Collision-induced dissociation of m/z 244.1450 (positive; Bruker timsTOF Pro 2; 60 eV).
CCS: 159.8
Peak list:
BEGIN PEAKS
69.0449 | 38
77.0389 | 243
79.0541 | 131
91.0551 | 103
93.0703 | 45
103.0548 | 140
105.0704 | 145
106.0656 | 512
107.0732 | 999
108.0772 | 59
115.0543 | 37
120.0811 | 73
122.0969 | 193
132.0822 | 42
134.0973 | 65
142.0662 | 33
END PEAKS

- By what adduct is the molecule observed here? [M+H]+
- Formula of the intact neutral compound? C14H17N3O
- What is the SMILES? Cc1ccc(NC(=O)CCn2cccn2)cc1C
